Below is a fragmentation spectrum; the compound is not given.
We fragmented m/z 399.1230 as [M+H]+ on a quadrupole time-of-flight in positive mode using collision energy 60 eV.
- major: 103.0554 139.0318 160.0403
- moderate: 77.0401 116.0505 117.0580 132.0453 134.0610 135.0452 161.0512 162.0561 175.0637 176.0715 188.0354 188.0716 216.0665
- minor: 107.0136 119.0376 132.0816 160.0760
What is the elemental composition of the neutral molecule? C20H19ClN4O3. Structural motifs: amide; benzene ring; aryl chloride. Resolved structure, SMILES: c1(C)c(C(=O)NC(C)c2ccccc2Cl)nnn1-c1ccc2c(c1)OCCO2.
